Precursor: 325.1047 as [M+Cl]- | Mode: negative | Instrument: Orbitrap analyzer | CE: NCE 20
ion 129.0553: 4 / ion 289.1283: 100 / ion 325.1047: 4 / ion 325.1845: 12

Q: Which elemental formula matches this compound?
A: C12H17F3N4O
Q: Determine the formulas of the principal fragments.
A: 289.1283 C12H16F3N4O-
Q: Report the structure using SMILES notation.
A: Cc1ncc(C(=O)NC2CCN(CC(F)(F)F)CC2)[nH]1
